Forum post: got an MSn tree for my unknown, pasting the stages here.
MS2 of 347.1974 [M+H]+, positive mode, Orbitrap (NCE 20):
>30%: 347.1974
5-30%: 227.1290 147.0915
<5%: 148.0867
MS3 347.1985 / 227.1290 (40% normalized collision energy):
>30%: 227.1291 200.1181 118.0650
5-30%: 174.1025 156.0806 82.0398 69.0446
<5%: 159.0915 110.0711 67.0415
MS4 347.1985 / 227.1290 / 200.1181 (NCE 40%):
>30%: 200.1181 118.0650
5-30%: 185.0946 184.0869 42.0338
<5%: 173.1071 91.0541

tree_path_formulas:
C20H23N6+, minus C7H8N2 gives C13H15N4+, minus CHN gives C12H14N3+
Molecular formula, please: C20H22N6
Assigned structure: Cc1cccc(-c2nnc(C)c(N3CCN(c4ccccn4)CC3)n2)c1
Q: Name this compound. 6-METHYL-3-(3-METHYLPHENYL)-5-[4-(PYRIDIN-2-YL)PIPERAZIN-1-YL]-1,2,4-TRIAZINE
